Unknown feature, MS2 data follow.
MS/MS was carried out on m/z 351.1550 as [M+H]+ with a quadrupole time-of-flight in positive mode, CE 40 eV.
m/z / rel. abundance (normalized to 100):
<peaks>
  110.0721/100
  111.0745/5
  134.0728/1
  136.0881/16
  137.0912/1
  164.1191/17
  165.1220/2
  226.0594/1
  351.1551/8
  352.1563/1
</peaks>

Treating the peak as [M+H]+ leaves a neutral of 351.1550 - 1.0073 = 350.1477 Da.
For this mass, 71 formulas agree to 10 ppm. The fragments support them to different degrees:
C8H24F2N8OS2 -1.5 ppm, 99%
C16H17F3N6 +3.0 ppm, 97%
C9H25F2N6O2PS +3.4 ppm, 99%
C10H19F5N6O2 -3.5 ppm, 98%
C8H21F3N8O2S +4.8 ppm, 99%
Although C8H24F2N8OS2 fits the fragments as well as C16H17F3N6 does, the formula is C16H17F3N6 (+3.0 ppm, RDBE 10).
Annotated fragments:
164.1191 C9H14N3+, loss of C7H4F3N3
136.0881 C7H10N3+, loss of C9H8F3N3
110.0721 C5H8N3+, loss of C11H10F3N3
Hence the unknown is Cn1ccnc1N1CCC(Nc2nc(C(F)(F)F)ccc2C#N)CC1, corresponding to C16H17F3N6.
